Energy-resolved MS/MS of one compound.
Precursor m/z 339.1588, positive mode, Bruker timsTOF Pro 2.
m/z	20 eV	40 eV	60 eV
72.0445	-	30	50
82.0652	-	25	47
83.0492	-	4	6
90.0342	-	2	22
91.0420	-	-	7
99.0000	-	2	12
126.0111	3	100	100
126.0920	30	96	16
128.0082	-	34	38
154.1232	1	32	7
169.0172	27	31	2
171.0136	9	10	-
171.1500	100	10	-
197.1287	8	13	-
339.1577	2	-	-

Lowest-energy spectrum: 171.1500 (C9H19N2O+) on top. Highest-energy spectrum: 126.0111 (C6H5ClN+) on top.
1. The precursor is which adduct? [M+H]+
2. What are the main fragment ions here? 197.1287 C10H17N2O2+, 171.1500 C9H19N2O+, 169.0172 C7H6ClN2O+, 154.1232 C9H16NO+, 126.0920 C7H12NO+, 126.0111 C6H5ClN+, 90.0342 C6H4N+, 82.0652 C5H8N+
3. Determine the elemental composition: C16H23ClN4O2
4. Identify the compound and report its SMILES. CN(C)C(=O)CC1CCN(C(=O)NCc2ccc(Cl)cn2)CC1
